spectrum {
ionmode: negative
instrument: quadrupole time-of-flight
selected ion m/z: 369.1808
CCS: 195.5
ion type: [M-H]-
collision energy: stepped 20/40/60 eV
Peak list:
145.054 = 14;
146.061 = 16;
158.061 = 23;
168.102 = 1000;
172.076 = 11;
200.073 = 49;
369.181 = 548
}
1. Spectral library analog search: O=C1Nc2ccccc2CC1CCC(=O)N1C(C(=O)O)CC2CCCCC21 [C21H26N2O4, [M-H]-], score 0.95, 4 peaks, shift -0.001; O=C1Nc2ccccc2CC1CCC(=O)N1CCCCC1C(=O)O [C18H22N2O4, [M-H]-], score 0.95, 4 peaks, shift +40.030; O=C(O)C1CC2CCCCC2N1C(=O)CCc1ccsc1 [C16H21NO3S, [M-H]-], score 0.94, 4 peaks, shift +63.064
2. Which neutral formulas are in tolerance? C18H30ClF3O2 (-1.5 ppm), C21H26N2O4 (-3.2 ppm), C12H28FN6O4P (-3.5 ppm); 63 CHNOPSFCl formulas within 10 ppm
3. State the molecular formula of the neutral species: C21H26N2O4
4. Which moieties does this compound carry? carboxylic acid, amide, lactam, benzene ring, pyrrolidine
5. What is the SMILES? N1(C(=O)CCCc2ccc3c(c2)CC(=O)N3)C(C(=O)O)CC2CCCCC21
